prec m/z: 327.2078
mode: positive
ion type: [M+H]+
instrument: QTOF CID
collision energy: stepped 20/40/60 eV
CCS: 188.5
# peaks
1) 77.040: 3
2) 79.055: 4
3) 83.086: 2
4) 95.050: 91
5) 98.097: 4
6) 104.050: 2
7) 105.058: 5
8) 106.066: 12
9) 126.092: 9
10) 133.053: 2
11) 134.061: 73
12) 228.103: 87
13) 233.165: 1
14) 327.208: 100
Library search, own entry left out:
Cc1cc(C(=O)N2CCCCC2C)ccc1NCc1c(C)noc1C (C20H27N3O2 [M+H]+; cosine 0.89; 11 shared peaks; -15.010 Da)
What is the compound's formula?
C20H26N2O2
State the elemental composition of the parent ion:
C20H27N2O2+
Identify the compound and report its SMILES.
c1cc(CNc2ccc(C(=O)N3CCCCC3C)cc2C)oc1C
